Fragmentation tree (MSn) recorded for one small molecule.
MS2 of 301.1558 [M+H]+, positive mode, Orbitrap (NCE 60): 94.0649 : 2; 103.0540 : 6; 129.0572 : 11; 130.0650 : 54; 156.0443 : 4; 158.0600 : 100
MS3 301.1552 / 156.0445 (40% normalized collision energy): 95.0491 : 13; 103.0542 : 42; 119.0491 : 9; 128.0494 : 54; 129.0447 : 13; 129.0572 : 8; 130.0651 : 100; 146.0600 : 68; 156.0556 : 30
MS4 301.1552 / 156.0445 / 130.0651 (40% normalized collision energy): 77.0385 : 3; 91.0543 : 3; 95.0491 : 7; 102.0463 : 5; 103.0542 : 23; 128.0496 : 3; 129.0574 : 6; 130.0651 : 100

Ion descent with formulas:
C17H21N2O3+, minus C7H15NO2 gives C10H6NO+
Q: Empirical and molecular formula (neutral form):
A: C17H20N2O3
Q: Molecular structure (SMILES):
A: COCC1(O)CCN(C(=O)c2cccc3cnccc23)CC1
